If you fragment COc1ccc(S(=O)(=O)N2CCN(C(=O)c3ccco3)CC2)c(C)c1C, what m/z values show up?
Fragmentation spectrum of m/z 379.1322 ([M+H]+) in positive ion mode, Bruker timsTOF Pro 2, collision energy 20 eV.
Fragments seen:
95.013|4 <C5H3O2+>,105.070|4 <C8H9+>,107.086|5 <C8H11+>,135.081|18 <C9H11O+>,151.076|9 <C9H11O2+>,163.082|4,179.082|27 <C9H11N2O2+>,199.043|100 <C9H11O3S+>,201.040|6,243.044|3,311.107|4 <C14H19N2O4S+>,379.133|59 <C18H23N2O5S+>
